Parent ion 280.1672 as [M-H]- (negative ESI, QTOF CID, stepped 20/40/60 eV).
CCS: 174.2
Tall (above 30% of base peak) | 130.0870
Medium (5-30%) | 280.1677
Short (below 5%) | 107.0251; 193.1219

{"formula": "C14H23N3O3", "smiles": "CCC(C)C(NC(=O)Cc1ccn(C(C)C)n1)C(=O)O"}
